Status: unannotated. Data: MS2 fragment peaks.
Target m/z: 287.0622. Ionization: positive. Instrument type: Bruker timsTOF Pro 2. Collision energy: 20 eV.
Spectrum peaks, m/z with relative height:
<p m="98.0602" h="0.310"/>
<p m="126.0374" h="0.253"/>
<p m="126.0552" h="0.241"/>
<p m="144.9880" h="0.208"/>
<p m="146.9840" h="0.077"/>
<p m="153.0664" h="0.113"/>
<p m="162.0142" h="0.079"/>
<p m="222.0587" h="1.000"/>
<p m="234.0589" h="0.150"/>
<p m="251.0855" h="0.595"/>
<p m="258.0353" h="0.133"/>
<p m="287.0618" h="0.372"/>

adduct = [M+H]+
neutral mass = 286.0543
precursor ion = C12H16ClN2O2S+
formula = C12H15ClN2O2S
smiles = O=C1CCC(C(=O)NCCc2ccc(Cl)s2)CN1
